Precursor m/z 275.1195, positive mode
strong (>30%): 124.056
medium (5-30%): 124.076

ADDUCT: [M+H]+
FORMULA: C15H15FN2O2
FRAGMENTS: 124.076 C7H10NO+, 124.056 C7H7FN+
SMILES: COc1ccc(NC(=O)CNc2ccccc2F)cc1
INSTRUMENT: Bruker timsTOF Pro 2
COLLISION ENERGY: 20 eV
CCS: 164.2
